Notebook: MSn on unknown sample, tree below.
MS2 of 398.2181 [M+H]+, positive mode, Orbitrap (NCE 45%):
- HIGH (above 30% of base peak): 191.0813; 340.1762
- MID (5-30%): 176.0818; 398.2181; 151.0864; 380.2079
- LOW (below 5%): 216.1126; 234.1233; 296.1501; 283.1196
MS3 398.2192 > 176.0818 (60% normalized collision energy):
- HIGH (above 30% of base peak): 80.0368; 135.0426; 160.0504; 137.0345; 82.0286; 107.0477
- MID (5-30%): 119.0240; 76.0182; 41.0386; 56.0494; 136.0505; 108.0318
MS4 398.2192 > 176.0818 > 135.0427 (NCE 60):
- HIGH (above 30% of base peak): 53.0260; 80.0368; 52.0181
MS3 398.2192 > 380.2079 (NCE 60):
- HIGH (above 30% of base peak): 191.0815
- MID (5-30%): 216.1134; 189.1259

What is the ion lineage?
C21H28N5O3+ -(C12H18N2O2)-> C9H10N3O+ -(C3H5)-> C6H5N3O+
C21H28N5O3+ -(H2O)-> C21H26N5O2+
1. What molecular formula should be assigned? C21H27N5O3
2. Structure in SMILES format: CC1CN(c2ccc(NC(=O)c3ccc(N4CCOCC4)nc3)cn2)CC(C)O1
